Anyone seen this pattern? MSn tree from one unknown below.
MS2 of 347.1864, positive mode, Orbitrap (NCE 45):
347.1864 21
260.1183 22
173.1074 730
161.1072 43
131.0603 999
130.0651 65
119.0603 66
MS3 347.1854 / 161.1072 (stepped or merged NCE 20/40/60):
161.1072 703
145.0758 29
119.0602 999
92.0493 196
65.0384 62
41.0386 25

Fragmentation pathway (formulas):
C21H23N4O+, minus C11H10N2O gives C10H13N2+
1. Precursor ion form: [M+H]+
2. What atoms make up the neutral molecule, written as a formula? C21H22N4O
3. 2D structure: CC(C)n1cnc2cc(CNC(=O)Cc3c[nH]c4ccccc34)ccc21
4. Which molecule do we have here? 2-(1H-INDOL-3-YL)-N-{[1-(PROPAN-2-YL)-1H-1,3-BENZODIAZOL-5-YL]METHYL}ACETAMIDE
